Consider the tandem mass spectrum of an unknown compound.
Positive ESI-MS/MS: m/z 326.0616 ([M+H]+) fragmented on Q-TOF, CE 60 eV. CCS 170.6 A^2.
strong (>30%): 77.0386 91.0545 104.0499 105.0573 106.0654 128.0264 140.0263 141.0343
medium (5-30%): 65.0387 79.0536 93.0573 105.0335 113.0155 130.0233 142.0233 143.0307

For [M+H]+ the neutral molecule weighs 326.0616 - 1.0073 = 325.0543.
Mass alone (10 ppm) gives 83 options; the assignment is C15H16ClNO3S, error +1.2 ppm, RDBE 8.
Breaking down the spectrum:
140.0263 C7H7ClN+, loss of C8H10O3S
128.0264 C6H7ClN+, loss of C9H10O3S
106.0654 C7H8N+, loss of C8H9ClO3S
91.0545 C7H7+, loss of C8H10ClNO3S
77.0386 C6H5+, loss of C9H12ClNO3S; phenyl
Top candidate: N-(3-chloro-2-methylphenyl)-2-methoxy-5-methylbenzene-1-sulfonamide, C15H16ClNO3S, SMILES COc1ccc(C)cc1S(=O)(=O)Nc1cccc(Cl)c1C
Some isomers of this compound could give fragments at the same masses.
